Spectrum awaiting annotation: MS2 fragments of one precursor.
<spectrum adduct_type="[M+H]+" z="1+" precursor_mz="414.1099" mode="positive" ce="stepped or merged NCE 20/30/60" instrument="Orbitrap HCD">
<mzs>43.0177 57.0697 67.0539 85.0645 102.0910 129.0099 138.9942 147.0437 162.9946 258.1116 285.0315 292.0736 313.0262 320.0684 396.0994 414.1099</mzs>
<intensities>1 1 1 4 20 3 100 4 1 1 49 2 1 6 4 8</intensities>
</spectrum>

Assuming [M+H]+, subtracting the adduct gives 414.1099 - 1.0073 = 413.1026 Da for the neutral.
Accurate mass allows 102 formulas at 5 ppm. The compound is C22H20ClNO5 (-0.9 ppm, 13 rings plus double bonds).
Assigned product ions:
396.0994 C22H19ClNO4+, loss of water (H2O)
320.0684 C16H15ClNO4+, loss of C6H6O
285.0315 C16H10ClO3+, loss of C6H11NO2
147.0437 C9H7O2+, loss of C13H14ClNO3
102.0910 C5H12NO+, loss of C17H9ClO4
85.0645 C5H9O+, loss of C17H12ClNO4
Our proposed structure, O=C1C(=O)N(CC2CCCO2)C(c2ccc(O)cc2)C1=C(O)c1ccc(Cl)cc1, matches the formula C22H20ClNO5.
